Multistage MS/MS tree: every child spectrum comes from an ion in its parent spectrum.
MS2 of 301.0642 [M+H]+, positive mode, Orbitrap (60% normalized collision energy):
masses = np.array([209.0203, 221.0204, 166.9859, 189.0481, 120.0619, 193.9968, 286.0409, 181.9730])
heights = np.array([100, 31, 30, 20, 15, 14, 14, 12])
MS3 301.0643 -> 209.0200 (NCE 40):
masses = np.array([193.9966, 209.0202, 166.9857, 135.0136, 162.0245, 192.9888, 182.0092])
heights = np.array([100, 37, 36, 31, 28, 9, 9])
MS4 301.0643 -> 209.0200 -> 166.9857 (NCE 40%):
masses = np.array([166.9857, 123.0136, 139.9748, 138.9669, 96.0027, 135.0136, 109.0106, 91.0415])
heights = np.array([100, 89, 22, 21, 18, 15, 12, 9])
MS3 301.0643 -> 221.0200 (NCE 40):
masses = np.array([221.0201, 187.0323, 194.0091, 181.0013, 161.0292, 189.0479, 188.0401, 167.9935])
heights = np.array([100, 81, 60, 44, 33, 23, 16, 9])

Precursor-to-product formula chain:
C13H15F2N2S2+ -(C4H6F2)-> C9H9N2S2+ -(C2H4N)-> C7H5NS2+
C13H15F2N2S2+ -(C3H6F2)-> C10H9N2S2+
1. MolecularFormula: C13H14F2N2S2
2. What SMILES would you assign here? CSc1cccc2sc(N3CCC(F)(F)CC3)nc12
